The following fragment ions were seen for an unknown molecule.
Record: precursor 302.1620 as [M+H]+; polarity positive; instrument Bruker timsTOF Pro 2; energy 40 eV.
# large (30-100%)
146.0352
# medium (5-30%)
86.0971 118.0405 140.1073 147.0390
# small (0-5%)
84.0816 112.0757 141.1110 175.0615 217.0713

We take [M+H]+, so the intact neutral weighs 302.1620 - 1.0073 = 301.1547 Da.
Accurate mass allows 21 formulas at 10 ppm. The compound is C15H19N5O2 (+2.8 ppm, 9 rings plus double bonds).
Peak-by-peak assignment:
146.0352 C7H4N3O+, loss of C8H16N2O
140.1073 C8H14NO+, loss of C7H6N4O
118.0405 C6H4N3+, loss of C9H16N2O2
86.0971 C5H12N+, loss of C10H8N4O2
The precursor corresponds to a C15H19N5O2 species with structure O=C(NCCC(=O)N1CCCCC1)c1cnc2[nH]ncc2c1.
